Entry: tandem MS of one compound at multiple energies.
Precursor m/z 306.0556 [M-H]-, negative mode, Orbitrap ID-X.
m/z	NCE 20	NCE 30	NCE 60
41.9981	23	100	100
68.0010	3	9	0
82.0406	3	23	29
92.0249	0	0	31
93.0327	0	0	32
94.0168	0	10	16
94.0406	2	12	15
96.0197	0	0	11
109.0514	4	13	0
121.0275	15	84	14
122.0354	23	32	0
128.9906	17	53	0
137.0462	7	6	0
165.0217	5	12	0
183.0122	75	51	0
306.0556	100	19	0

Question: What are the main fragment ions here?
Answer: 183.0122 C8H5ClFN2-, 128.9906 C6H3ClF-, 94.0406 C4H4N3-, 82.0406 C3H4N3-
Question: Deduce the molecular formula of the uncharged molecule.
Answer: C13H11ClFN5O
Question: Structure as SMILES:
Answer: Fc1cccc(Cl)c1Cc1noc(CCc2ncn[nH]2)n1
